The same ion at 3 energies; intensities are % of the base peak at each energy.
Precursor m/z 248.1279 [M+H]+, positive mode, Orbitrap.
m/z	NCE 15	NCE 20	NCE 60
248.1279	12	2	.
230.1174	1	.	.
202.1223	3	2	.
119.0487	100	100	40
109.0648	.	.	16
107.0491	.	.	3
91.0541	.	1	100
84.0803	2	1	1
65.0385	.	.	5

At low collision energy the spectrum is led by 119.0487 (C8H7O+); at high energy, 91.0541 (C7H7+) takes over.
Fragments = 119.0487 C8H7O+; 91.0541 C7H7+
Formula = C14H17NO3
Smiles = Cc1ccccc1C(=O)N1CCCCC1C(=O)O
Name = 1-(2-METHYLBENZOYL)PIPERIDINE-2-CARBOXYLIC ACID
